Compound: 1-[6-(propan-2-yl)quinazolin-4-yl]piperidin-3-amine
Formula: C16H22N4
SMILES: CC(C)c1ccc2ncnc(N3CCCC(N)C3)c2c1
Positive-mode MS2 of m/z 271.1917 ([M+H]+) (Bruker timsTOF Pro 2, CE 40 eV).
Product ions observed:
strong (>30%): 188.1186 [C11H14N3+]
medium (5-30%): 84.0809 [C5H10N+] 158.0717 [C9H8N3+] 171.0919 [C11H11N2+] 173.0945 [C10H11N3+] 200.1184 [C12H14N3+] 212.1185 [C13H14N3+] 213.1250 [C13H15N3+] 226.1342 [C14H16N3+] 238.1337 [C15H16N3+] 239.1408 [C15H17N3+] 254.1656 [C16H20N3+] 271.1925 [C16H23N4+]
CCS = 166.0
